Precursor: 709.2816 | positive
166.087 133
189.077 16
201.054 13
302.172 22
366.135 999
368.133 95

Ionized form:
[2M+Na]+
If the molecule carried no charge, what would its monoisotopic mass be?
343.1453
Write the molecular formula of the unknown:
C16H25NO5S
Note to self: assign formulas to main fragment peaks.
366.135 C16H25NNaO5S+, 166.087 C9H12NO2+
Q: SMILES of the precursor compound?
c1(OC)cc(C)c(NS(=O)(=O)CCOCC2CCC2)cc1OC
Compound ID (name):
2-(cyclobutylmethoxy)-N-(4,5-dimethoxy-2-methylphenyl)ethane-1-sulfonamide
Which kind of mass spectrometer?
Bruker timsTOF Pro 2
Energy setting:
stepped 20/40/60 eV
Collision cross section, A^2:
257.5
